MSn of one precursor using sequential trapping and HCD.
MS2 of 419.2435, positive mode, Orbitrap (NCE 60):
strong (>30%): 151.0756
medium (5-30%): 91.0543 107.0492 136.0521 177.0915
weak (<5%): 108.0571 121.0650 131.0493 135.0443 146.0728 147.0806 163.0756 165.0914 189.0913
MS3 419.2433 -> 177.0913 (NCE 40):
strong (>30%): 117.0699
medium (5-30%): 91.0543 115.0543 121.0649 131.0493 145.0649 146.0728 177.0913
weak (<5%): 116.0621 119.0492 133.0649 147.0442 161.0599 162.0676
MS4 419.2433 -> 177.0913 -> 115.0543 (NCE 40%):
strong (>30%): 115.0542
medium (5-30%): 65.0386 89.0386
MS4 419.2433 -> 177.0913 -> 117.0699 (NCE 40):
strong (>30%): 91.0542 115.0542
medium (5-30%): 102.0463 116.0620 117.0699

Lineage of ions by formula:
C24H35O6+ -(C13H22O4)-> C11H13O2+ -(C2H6O2)-> C9H7+
C24H35O6+ -(C13H22O4)-> C11H13O2+ -(C2H4O2)-> C9H9+
Which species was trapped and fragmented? [M+H]+
What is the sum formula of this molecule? C24H34O6
NP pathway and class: Shikimates and Phenylpropanoids / Lignans / Dibenzylbutane lignans
Structure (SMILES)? COCC(Cc1ccc(OC)c(OC)c1)C(COC)Cc1ccc(OC)c(OC)c1
Compound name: Phyllanthin
